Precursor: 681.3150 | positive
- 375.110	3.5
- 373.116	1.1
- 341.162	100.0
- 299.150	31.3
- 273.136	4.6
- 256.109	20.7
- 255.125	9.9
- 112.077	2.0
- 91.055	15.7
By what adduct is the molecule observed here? [2M+H]+
Give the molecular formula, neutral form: C18H20N4O3
Which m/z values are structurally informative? 91.055 = benzyl/tropylium
Structure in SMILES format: n1(Cc2ccccc2)nc(C(=O)N2CCNC(=O)CC2C)ccc1=O
Instrument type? Bruker timsTOF Pro 2
Which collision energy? 20/40/60 eV combined
Collision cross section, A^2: 242.2
